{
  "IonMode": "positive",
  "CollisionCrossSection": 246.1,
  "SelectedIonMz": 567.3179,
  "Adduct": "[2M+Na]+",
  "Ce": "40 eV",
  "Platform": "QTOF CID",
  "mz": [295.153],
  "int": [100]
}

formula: C15H20N4O
fragments: 295.153 C15H20N4NaO+
